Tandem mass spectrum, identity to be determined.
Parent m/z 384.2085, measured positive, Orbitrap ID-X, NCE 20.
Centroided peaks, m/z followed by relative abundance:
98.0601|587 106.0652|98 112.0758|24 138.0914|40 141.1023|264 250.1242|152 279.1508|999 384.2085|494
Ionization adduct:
[M+H]+
Neutral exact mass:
383.2009
Precursor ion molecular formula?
C22H27FN3O2+
Fragment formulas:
279.1508 C15H20FN2O2+; 250.1242 C14H17FNO2+; 141.1023 C7H13N2O+; 138.0914 C8H12NO+; 106.0652 C7H8N+; 98.0601 C5H8NO+
The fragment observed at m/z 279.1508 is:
C15H20FN2O2+
Loss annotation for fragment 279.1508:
C7H7N
Determine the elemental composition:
C22H26FN3O2
Q: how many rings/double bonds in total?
11
Compound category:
Organoheterocyclic compounds / Azaspirodecane derivatives
Biosynthetic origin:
Alkaloids > Tryptophan alkaloids > Carboline alkaloids
Detected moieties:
lactam, tertiary amine, aniline nitrogen, benzene ring, piperidine, aryl fluoride
Any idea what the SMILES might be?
O=C1NCN(c2ccccc2)C12CCN(CCCOc1ccc(F)cc1)CC2
Assigned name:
Spiramide
Which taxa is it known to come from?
Spiraea japonica
